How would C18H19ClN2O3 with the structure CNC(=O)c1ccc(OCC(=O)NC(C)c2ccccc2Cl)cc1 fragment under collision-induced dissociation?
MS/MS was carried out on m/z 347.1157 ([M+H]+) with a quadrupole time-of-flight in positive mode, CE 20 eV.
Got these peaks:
high (over 30%): [139.031 [C8H8Cl+]; 209.093 [C10H13N2O3+]]
mid (5 to 30%): [164.071 [C9H10NO2+]; 347.116 [C18H20ClN2O3+]]
low (up to 5%): [152.071 [C8H10NO2+]; 178.050 [C9H8NO3+]]
Ion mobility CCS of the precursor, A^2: 181.2
